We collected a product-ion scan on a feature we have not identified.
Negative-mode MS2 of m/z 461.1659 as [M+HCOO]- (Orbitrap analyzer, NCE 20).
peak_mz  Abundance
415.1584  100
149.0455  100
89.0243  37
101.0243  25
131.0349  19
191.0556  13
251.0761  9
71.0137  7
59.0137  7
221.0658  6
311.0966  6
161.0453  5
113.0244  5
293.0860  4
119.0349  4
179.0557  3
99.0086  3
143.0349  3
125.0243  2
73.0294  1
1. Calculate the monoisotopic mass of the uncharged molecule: 416.1682
2. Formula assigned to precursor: C20H29O12-
3. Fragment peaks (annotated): 415.1584 C19H27O10-, 251.0761 C9H15O8-, 191.0556 C7H11O6-, 149.0455 C5H9O5-, 131.0349 C5H7O4-, 101.0243 C4H5O3-, 89.0243 C3H5O3-, 71.0137 C3H3O2-
4. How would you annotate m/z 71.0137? C3H3O2-
5. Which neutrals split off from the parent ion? CH2O2 (formic acid from the adduct) to 415.1584
6. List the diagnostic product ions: 59.0137 = acetate or sugar cross-ring ion
7. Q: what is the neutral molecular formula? C19H28O10
8. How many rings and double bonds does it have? 6
9. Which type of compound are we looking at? Organic oxygen compounds > Organooxygen compounds > Carbohydrates and carbohydrate conjugates
10. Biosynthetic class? Shikimates and Phenylpropanoids; Phenylethanoids (C6-C2); Phenylethanoids
11. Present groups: alcohol, glycoside, benzene ring
12. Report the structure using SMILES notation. OCC1(O)COC(OCC2OC(OCCc3ccccc3)C(O)C(O)C2O)C1O
13. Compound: Icariside D1
